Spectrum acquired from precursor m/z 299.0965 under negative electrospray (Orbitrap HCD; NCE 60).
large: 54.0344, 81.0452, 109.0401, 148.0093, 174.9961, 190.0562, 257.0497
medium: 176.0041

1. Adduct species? [M-H]-
2. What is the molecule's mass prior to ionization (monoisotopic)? 300.1045
3. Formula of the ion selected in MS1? C15H15N4OS-
4. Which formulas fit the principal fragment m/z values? 257.0497 C12H9N4OS-; 190.0562 C10H10N2S-; 174.9961 C8H3N2OS-
5. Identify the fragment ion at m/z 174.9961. C8H3N2OS-
6. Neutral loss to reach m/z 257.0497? C3H6
7. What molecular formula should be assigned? C15H16N4OS
8. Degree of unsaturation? 10
9. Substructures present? amide; nitrile; thiophene; pyrazole
10. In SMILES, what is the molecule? s1c2c(c(C#N)c1NC(=O)c1ccn(C)n1)CCC(C)C2
11. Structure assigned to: N-(3-cyano-6-methyl-4,5,6,7-tetrahydro-1-benzothiophen-2-yl)-1-methyl-1H-pyrazole-3-carboxamide
